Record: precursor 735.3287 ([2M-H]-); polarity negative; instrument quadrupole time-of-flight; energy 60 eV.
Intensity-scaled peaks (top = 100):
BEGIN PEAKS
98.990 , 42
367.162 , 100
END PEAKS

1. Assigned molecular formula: C20H24N4OS
2. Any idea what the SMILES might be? c1cc(C(=O)N2CC3CC4CC(C3)CC2C4)ccc1CSc1nnc[nH]1
